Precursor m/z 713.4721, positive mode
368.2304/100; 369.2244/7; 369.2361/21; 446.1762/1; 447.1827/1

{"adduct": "[2M+Na]+", "formula": "C20H31N3O2", "rdbe": "7", "instrument": "Bruker timsTOF Pro 2", "collision_energy": "40 eV", "ccs": "284.7"}
